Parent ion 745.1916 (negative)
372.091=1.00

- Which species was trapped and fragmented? [2M-H]-
- Neutral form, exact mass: 373.0984
- Composition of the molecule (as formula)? C19H19NO5S
- Identify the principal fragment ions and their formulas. 372.091 C19H18NO5S-
- MS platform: Bruker timsTOF Pro 2
- CE: 40 eV
